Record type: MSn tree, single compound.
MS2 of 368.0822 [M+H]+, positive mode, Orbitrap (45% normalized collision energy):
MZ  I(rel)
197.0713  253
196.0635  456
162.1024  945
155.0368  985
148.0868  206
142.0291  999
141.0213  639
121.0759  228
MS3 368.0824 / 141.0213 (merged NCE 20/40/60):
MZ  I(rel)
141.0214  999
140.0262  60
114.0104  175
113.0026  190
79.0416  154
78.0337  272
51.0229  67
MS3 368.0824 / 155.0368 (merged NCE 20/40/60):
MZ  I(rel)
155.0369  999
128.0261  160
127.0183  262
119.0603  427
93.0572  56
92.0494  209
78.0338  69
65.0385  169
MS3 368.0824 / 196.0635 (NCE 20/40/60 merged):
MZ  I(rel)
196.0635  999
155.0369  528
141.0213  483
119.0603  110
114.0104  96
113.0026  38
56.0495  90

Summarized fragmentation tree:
C16H19ClN3O3S+, minus C10H13NO3S gives C6H6ClN2+
C16H19ClN3O3S+, minus C9H11NO3S gives C7H8ClN2+
C16H19ClN3O3S+, minus C7H8O3S gives C9H11ClN3+
Q: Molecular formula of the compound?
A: C16H18ClN3O3S
Q: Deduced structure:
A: COc1ccc(S(=O)(=O)N2CCN(c3ccncc3Cl)CC2)cc1
Q: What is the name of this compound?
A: 1-(3-chloropyridin-4-yl)-4-(4-methoxybenzenesulfonyl)piperazine
